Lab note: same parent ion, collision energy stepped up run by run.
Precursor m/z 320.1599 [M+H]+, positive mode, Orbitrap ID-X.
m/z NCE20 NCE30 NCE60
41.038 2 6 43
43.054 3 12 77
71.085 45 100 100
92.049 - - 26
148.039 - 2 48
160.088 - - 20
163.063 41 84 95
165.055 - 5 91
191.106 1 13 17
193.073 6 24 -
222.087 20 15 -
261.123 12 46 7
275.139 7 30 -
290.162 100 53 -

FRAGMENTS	222.087 C10H12N3O3+, 71.085 C5H11+, 43.054 C3H7+, 41.038 C3H5+
FORMULA	C16H21N3O4
SMILES	CCC(CC)C(=O)Nc1nonc1-c1ccc(OC)c(OC)c1
